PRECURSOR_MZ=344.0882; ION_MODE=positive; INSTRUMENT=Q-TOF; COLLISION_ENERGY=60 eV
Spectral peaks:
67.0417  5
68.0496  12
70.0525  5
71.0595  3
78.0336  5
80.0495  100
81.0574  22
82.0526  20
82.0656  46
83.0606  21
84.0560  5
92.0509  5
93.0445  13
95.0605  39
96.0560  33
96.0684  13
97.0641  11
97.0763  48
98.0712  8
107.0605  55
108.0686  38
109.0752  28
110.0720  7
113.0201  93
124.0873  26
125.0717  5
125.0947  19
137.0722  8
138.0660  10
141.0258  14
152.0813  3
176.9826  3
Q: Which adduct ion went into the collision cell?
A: [M+H]+
Q: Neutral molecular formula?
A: C14H15F2N3O3S
Q: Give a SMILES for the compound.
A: Cc1nc(C2CCN(S(=O)(=O)c3ccc(F)c(F)c3)CC2)no1
